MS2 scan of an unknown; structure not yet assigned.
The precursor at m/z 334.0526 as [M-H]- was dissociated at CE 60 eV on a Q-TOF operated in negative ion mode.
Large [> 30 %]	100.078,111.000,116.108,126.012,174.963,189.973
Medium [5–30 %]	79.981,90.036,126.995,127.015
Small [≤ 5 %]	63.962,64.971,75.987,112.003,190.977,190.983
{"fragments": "189.973 C6H5ClNO2S-, 174.963 C6H4ClO2S-, 116.108 C6H14NO-, 111.000 C6H4Cl-, 100.078 C5H10NO-", "formula": "C13H18ClNO5S", "groups": "carboxylic acid, alcohol, sulfonamide, benzene ring, aryl chloride", "smiles": "CC(C)C(C)(O)CNS(=O)(=O)c1cc(Cl)cc(C(=O)O)c1"}
